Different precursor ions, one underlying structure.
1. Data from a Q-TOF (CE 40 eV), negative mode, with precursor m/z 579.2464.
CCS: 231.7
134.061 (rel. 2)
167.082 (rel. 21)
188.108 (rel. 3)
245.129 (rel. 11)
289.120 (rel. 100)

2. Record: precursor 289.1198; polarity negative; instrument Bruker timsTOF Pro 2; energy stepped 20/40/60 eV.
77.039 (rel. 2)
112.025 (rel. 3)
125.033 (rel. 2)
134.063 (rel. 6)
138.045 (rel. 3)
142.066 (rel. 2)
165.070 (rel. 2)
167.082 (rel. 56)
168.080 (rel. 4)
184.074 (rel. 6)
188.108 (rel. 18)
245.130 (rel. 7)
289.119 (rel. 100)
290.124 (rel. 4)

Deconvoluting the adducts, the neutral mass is 290.1268 from 579.2464 as [2M-H]-; 290.1271 from 289.1198 as [M-H]-.
1. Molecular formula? C15H18N2O4
2. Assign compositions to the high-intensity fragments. from the [M-H]- precursor, 245.130 C14H17N2O2-; 188.108 C12H14NO-; 168.080 C12H10N-; 167.082 C8H11N2O2-
3. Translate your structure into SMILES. CNC(=O)C1CCCCN1C(=O)c1ccc(C(=O)O)cc1
